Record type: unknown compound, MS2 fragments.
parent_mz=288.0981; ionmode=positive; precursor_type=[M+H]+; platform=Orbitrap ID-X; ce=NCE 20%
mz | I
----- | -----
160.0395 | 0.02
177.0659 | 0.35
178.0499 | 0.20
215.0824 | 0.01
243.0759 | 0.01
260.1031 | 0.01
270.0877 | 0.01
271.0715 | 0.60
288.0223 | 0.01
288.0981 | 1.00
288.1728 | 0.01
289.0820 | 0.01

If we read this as [M+H]+, the neutral should be 288.0981 - 1.0073 = 287.0908 Da.
16 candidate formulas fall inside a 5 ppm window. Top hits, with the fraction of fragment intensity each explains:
C14H13N3O4 +0.8 ppm, 98%
C12H15F2N3OS +1.5 ppm, 68%
C11H17ClF3NO2 +2.9 ppm, 50%
Alternative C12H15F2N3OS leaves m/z 177.0659 unexplained; C14H13N3O4 annotates it as C9H9N2O2+.
Most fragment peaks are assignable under C14H13N3O4, so it is kept (+0.8 ppm, RDBE 10).
Fragment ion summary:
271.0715 C14H11N2O4+, loss of ammonia (H3N)
177.0659 C9H9N2O2+, loss of C5H5NO2
The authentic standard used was 4-(aminomethyl)-2-(2,6-dioxopiperidin-3-yl)isoindoline-1,3-dione, C14H13N3O4, SMILES NCc1cccc2c1C(=O)N(C1CCC(=O)NC1=O)C2=O.
No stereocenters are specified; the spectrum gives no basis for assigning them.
